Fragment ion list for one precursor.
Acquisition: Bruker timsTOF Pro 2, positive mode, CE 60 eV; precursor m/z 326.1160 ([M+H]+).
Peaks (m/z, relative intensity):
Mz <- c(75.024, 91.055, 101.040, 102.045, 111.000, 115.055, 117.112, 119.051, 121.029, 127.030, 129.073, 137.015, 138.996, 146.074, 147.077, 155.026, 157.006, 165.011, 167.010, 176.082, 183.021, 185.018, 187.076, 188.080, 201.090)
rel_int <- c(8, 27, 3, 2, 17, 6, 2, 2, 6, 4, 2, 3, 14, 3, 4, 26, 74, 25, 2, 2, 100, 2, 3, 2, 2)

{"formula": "C16H20ClNO4", "name": "2-(8-chloro-2,3-dihydro-1,4-benzodioxin-6-yl)-1-(3,3-dimethylmorpholin-4-yl)ethan-1-one", "smiles": "CC1(C)COCCN1C(=O)Cc1cc(Cl)c2c(c1)OCCO2"}
